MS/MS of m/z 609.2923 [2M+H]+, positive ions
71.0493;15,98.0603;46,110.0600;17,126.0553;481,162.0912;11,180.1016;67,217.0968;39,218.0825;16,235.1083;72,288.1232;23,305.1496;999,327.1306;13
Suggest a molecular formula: C16H20N2O4
Composition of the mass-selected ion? C32H41N4O8+
Propose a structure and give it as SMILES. c1(OC2CCOC2)ccccc1NC(=O)C1CCNC(=O)C1
Instrument: Bruker timsTOF Pro 2
Energy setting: stepped 20/40/60 eV
Collision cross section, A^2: 233.6
